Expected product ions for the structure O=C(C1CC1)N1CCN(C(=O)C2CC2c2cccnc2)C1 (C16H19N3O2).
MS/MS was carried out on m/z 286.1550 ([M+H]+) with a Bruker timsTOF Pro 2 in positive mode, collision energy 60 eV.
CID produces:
69.033 / 7 | 89.038 / 3 | 90.046 / 4 | 91.054 / 69 | 101.039 / 4 | 112.076 / 8 | 116.050 / 3 | 117.057 / 69 | 118.065 / 100 | 128.050 / 8 | 146.060 / 19
